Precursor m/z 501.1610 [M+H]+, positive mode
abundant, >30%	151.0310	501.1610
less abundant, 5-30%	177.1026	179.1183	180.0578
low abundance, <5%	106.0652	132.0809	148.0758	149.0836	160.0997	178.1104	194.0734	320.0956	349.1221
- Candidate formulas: C26H29ClN2O4S (+0.1 ppm), C18H33ClN4O6S2 (+1.4 ppm), C19H32Cl2FN4O4P (+3.0 ppm), C16H30Cl2F4N6OS (+4.4 ppm); 219 CHNOPSFCl formulas within 5 ppm
- Best-fit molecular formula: C26H29ClN2O4S
- Which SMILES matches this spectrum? COc1ccc(S(=O)(=O)N(CCO)c2ccccc2CN(C)CC=Cc2ccc(Cl)cc2)cc1
- Molecule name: kn-93
- MS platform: Orbitrap ID-X
- Which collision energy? NCE 20%
